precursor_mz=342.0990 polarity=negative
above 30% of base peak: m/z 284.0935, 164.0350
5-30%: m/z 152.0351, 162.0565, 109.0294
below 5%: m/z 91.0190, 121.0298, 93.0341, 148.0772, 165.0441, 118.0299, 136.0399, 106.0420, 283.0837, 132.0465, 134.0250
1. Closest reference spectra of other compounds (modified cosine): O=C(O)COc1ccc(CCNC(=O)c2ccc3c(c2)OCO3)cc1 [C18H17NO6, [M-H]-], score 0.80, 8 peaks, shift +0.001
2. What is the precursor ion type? [M-H]-
3. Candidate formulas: C18H17NO6 (+2.0 ppm), C12H26NO4PS2 (+6.4 ppm), C18H18ClN3O2 (-7.2 ppm); 71 CHNOPSFCl formulas within 10 ppm
4. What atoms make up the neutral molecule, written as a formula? C18H17NO6
5. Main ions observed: 284.0935 C16H14NO4-, 164.0350 C8H6NO3-, 162.0565 C9H8NO2-, 152.0351 C7H6NO3-, 121.0298 C7H5O2-, 109.0294 C6H5O2-, 93.0341 C6H5O-, 91.0190 C6H3O-
6. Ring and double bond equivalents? 11
7. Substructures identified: carboxylic acid; amide; benzene ring
8. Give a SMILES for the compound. O=C(O)COc1ccc(CCNC(=O)c2cccc3c2OCO3)cc1
9. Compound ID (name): 2-(4-{2-[(1,3-dioxaindan-4-yl)formamido]ethyl}phenoxy)acetic acid
10. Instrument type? Bruker timsTOF Pro 2
11. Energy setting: 40 eV
12. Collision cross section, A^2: 178.3
